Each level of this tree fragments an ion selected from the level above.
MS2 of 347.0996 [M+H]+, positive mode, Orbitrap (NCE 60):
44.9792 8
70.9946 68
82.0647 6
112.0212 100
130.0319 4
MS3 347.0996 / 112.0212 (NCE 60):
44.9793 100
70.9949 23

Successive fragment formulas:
C16H19N4OS2+, minus C11H13N3OS gives C5H6NS+
Q: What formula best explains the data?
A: C16H18N4OS2
Q: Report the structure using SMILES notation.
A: Cc1nc(CN2CCC(c3nnc(-c4ccsc4)o3)CC2)cs1
